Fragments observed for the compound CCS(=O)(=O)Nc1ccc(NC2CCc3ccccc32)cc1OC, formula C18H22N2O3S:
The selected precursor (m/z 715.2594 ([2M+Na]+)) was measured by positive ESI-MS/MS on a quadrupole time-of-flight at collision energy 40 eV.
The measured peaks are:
**moderate (5 to 30%)** 137.0715 [C7H9N2O+], 229.0637 [C9H13N2O3S+]
**intense (over 30%)** 117.0699 [C9H9+], 253.1340 [C16H17N2O+], 275.1155 [C16H16N2NaO+]
CCS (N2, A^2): 263.4
